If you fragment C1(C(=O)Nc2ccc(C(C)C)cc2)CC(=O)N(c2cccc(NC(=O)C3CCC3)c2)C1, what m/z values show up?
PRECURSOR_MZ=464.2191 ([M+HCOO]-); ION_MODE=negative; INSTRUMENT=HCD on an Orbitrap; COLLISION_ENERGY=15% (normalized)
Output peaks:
418.213,100(C25H28N3O3-) 201.102,37(C12H13N2O-) 216.102,11(C13H14NO2-).
